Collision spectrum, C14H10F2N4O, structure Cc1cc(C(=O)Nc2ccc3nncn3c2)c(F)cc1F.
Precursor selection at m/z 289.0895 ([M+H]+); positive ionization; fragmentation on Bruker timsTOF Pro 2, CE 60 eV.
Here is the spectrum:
strong (>30%): 127.036 [C7H5F2+] 155.031 [C8H5F2O+]
medium (5-30%): 80.038 81.045 82.030 101.020 107.029 [C7H4F+] 107.048 108.056
weak (<5%): 77.039 82.041 106.041 109.040 134.037 134.059 [C8H8NO+] 161.047 [C7H5N4O+]
Collision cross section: 166.3
